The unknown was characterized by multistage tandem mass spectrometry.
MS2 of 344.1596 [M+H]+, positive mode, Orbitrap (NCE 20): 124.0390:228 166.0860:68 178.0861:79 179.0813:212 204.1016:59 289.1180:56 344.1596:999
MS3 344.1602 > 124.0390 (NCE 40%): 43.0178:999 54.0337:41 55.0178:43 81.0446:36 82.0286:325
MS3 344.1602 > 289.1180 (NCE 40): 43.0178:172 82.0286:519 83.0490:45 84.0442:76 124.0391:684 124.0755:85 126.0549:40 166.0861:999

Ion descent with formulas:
C18H22N3O4+ -(C12H16N2O2)-> C6H6NO2+
C18H22N3O4+ -(C3H5N)-> C15H17N2O4+
formula	C18H21N3O4
smiles	Cc1noc(C)c1C(=O)N1CC(Oc2cc(C)n(C3CC3)c(=O)c2)C1
